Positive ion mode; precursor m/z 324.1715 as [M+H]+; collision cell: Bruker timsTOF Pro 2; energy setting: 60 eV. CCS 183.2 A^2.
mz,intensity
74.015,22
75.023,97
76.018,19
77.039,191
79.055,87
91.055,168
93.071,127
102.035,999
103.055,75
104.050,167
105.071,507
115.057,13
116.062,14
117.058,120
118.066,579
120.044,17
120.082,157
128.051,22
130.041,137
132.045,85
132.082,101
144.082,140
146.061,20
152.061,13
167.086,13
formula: C19H21N3O2
name: 2-(4-cyanophenoxy)-N-({2-[(dimethylamino)methyl]phenyl}methyl)acetamide
smiles: CN(C)Cc1ccccc1CNC(=O)COc1ccc(C#N)cc1
